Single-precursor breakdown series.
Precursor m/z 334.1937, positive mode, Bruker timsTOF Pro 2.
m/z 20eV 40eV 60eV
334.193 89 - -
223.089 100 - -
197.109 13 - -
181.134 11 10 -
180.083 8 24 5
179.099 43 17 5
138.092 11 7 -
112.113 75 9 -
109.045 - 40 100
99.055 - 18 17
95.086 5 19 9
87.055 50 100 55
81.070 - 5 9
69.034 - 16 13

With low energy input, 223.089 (C11H12FN2O2+) is the prominent product ion; with high energy input, 109.045 (C7H6F+) is.
adduct	[M+H]+
fragments	223.089 C11H12FN2O2+, 197.109 C10H14FN2O+, 181.134 C10H17N2O+, 180.083 C10H11FNO+, 179.099 C10H12FN2+, 138.092 C8H12NO+, 112.113 C7H14N+, 109.045 C7H6F+
formula	C18H24FN3O2
smiles	C1C2C(CN1C(=O)NCCNC(=O)Cc1cccc(F)c1)C2(C)C
